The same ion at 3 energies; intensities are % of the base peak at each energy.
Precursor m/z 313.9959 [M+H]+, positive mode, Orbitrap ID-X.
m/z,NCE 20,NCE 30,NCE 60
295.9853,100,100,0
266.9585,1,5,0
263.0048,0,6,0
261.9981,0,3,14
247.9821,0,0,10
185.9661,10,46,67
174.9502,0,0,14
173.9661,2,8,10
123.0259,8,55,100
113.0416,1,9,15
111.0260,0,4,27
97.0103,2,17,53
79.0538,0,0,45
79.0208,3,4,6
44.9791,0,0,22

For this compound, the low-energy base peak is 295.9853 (C11H11BrN3S+) and the high-energy base peak is 123.0259 (C7H7S+).
Formula	C11H12BrN3OS
Smiles	Cc1ccsc1C(O)CNc1ncc(Br)cn1
